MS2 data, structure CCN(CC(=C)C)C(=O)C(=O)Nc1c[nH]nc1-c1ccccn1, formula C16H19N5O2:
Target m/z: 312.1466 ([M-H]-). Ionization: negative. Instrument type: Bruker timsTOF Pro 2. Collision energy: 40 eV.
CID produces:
MZ|Relative|Ion
185.047|1.00|C9H5N4O-
159.067|0.19|C8H7N4-
103.031|0.07|
158.060|0.07|
158.036|0.05|
